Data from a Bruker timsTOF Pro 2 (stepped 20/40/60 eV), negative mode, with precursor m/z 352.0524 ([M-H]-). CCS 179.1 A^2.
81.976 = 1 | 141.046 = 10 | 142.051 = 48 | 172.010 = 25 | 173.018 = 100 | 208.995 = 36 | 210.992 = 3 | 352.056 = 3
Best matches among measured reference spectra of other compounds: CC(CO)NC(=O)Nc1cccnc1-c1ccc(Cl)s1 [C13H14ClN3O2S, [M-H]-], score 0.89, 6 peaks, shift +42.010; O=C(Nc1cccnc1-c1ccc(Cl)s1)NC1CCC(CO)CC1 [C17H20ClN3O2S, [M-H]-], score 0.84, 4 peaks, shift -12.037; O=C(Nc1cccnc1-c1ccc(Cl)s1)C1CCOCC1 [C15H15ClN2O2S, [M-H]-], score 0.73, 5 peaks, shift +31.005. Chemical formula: C15H16ClN3O3S. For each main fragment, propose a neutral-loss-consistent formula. 208.995 C9H6ClN2S-; 173.018 C9H5N2S-; 142.051 C6H8NO3-. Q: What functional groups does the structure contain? alcohol, urea, pyridine, thiophene, aryl chloride. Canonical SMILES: O=C(Nc1cccnc1-c1ccc(Cl)s1)NC1(CO)CCOC1.
